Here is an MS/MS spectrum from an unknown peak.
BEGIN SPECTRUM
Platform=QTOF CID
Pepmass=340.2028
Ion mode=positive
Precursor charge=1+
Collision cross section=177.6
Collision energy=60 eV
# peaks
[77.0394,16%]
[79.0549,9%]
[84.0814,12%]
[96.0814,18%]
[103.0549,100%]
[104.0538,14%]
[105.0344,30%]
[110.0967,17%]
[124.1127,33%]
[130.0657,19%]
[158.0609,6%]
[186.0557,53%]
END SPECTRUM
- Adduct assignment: [M+H]+
- what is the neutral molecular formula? C20H25N3O2
- Give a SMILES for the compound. CN1CCCC1C1CCCN1C(=O)Cc1coc(-c2ccccc2)n1
